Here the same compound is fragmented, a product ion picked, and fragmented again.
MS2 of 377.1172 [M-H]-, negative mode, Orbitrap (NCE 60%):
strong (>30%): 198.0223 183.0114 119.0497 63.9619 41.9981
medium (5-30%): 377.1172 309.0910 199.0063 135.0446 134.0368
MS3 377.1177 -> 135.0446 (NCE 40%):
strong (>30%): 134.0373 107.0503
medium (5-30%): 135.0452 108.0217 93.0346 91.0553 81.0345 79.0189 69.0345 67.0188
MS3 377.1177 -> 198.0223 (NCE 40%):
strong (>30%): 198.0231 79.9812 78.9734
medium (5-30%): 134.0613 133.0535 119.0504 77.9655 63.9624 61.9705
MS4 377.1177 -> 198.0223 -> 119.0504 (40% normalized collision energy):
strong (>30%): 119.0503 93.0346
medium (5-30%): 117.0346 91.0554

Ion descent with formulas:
C18H21N2O5S- -(C10H14N2O3S)-> C8H7O2-
C18H21N2O5S- -(C10H13NO2)-> C8H8NO3S- -(HNO2S)-> C8H7O-
{"formula": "C18H22N2O5S", "smiles": "O=C(NS(=O)(=O)c1ccc2c(c1)CCO2)C1CCN(C(=O)C2CC2)CC1"}
